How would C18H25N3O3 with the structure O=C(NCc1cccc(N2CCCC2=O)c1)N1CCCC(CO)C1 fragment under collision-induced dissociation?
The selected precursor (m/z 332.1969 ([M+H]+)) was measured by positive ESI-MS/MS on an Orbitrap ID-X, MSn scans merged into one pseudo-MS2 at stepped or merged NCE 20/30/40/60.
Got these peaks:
(44.0495,12%)(C2H6N+) (81.0698,12%)(C6H9+) (88.0391,10%) (91.0541,11%)(C7H7+) (98.0963,24%)(C6H12N+) (116.1068,100%)(C6H14NO+) (142.0861,27%)(C7H12NO2+) (146.0964,18%)(C10H12N+) (174.0913,68%)(C11H12NO+) (191.1178,43%)(C11H15N2O+) (192.1018,36%) (332.1969,11%)(C18H26N3O3+)
